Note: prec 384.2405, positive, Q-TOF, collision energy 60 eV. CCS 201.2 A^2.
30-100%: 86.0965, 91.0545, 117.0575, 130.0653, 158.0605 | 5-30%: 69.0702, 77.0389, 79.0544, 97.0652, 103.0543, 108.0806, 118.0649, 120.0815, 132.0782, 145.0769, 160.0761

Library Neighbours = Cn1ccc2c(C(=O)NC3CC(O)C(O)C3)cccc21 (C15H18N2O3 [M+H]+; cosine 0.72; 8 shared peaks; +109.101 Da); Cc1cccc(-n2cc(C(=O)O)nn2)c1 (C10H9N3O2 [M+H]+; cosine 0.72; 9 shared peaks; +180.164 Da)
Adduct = [M+H]+
Neutral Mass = 383.2321
Candidate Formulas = C21H29N5O2 (+2.9 ppm), C18H33N5O2S (-5.9 ppm), C20H33NO6 (+6.4 ppm), C15H34ClN5O4 (+8.6 ppm); 35 CHNOPSFCl formulas within 10 ppm
Formula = C21H29N5O2
Fragments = 97.0652 C6H9O+; 91.0545 C7H7+; 86.0965 C5H12N+
Rdbe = 10
Groups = amide, tertiary amine, benzene ring, piperidine
Smiles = Cc1cccc(-n2cc(C(=O)NCC3(N4CCCCC4)CCOCC3)nn2)c1
